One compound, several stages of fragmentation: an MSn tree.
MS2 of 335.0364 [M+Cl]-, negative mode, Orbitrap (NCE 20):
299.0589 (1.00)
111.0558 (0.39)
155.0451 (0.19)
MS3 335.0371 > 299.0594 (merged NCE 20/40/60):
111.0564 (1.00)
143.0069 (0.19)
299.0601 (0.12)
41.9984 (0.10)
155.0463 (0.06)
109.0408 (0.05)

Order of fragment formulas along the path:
C13H14Cl2FN2O3- -(ClH)-> C13H13ClFN2O3-
Question: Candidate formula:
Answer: C13H14ClFN2O3
Question: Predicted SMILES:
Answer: O=C(O)CC1C(=O)NCCN1Cc1ccc(F)cc1Cl
